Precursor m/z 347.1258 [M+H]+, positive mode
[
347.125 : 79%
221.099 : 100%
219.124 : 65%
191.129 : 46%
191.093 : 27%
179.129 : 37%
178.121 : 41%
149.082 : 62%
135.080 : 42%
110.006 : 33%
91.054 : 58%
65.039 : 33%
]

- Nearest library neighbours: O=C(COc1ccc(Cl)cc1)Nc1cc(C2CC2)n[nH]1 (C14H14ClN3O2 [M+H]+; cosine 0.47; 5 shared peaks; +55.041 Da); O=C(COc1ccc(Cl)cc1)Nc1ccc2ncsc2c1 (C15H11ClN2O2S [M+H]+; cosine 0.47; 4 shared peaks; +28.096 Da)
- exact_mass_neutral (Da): 346.1197
- Formula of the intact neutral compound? C17H19ClN4O2
- Which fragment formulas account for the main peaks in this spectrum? 219.124 C11H15N4O+, 191.129 C10H15N4+, 178.121 C9H14N4+, 149.082 C7H9N4+, 91.054 C7H7+
- Lost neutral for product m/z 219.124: C6H5ClO
- Structure, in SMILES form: O=C(COc1ccc(Cl)cc1)Nc1cc(N2CCCCC2)ncn1
- Instrument: Orbitrap ID-X, MSn scans merged into one pseudo-MS2
- Energy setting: stepped or merged NCE 20/40/45/60
